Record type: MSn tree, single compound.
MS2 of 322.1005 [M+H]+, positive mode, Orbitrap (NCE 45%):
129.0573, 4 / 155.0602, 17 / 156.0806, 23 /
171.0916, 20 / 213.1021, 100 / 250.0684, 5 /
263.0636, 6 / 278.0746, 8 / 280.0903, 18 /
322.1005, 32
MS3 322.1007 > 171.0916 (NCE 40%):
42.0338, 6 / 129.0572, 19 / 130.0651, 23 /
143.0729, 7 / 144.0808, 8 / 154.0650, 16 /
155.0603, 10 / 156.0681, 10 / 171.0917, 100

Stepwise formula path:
C18H16N3OS+ -(C7H5NOS)-> C11H11N2+
Formula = C18H15N3OS
Smiles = c1ccsc1C1=NN(C(C)=O)C(c2ccc3ncccc3c2)C1
